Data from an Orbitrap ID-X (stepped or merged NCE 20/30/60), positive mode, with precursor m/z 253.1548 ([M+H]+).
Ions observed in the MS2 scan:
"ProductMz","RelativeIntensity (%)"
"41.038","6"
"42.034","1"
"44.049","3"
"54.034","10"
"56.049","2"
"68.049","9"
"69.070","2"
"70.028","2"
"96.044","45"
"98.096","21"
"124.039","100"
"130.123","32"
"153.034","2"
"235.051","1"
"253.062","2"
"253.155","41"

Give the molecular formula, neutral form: C13H20N2O3
Structure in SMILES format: COCC1CCN(C(=O)CCc2ccon2)CC1
